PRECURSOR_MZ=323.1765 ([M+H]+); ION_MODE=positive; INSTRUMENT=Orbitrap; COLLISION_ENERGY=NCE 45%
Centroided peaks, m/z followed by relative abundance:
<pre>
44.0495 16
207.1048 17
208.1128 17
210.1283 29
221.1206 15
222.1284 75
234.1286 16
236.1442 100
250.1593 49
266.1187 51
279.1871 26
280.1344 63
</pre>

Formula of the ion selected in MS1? C20H23N2O2+
Main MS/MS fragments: 280.1344 C18H18NO2+; 279.1871 C19H23N2+; 266.1187 C17H16NO2+; 250.1593 C18H20N+; 236.1442 C17H18N+; 222.1284 C16H16N+; 210.1283 C15H16N+; 207.1048 C15H13N+
Annotated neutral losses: CO2 (carbon dioxide) to 279.1871
From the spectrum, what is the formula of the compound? C20H22N2O2
Anyone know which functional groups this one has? carboxylic acid, tertiary amine, benzene ring, indole, piperidine
What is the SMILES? CCC12C=C(C(=O)O)n3c4c(c5ccccc53)CCN(CCC1)C42
So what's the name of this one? Apovincaminic acid
